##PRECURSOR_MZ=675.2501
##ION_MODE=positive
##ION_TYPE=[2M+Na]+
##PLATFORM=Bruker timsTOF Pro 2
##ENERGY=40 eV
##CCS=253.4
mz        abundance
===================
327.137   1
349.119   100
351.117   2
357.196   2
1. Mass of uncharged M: 326.1300
2. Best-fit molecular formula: C15H22N2O4S
3. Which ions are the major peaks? 349.119 C15H22N2NaO4S+
